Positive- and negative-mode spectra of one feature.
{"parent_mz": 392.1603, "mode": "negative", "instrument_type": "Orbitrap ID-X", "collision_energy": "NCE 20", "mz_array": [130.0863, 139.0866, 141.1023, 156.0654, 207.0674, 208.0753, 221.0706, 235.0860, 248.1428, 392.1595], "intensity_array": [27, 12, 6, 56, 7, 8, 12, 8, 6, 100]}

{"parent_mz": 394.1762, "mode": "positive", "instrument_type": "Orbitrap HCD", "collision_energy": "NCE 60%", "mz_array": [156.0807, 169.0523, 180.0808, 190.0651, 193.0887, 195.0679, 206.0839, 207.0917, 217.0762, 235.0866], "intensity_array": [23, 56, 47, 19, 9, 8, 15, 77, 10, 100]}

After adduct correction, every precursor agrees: 393.1676 from 392.1603 as [M-H]-; 393.1689 from 394.1762 as [M+H]+.
Q: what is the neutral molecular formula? C22H23N3O4
What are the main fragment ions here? from the [M-H]- precursor, 235.0860 C15H11N2O-, 221.0706 C14H9N2O-, 156.0654 C7H10NO3-, 130.0863 C6H12NO2-
Give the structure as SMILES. CC(C)CC(NC(=O)Cn1nc(-c2cccc3ccccc23)ccc1=O)C(=O)O
